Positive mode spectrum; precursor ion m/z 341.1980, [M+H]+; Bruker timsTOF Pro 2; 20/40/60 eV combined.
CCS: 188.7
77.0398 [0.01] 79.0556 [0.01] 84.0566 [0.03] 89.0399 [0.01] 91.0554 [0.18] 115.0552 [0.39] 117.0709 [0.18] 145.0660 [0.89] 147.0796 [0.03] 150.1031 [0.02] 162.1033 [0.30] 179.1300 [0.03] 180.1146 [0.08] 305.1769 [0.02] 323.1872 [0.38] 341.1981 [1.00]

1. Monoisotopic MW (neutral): 340.1899
2. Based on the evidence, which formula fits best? C19H24N4O2
3. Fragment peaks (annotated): 323.1872 C19H23N4O+, 162.1033 C9H12N3+, 145.0660 C10H9O+, 115.0552 C9H7+, 91.0554 C7H7+
4. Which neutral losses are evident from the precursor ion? H2O (water) to 323.1872
5. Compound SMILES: Cn1cnnc1C1CC(O)C(CNC(=O)c2cccc(C3CC3)c2)C1
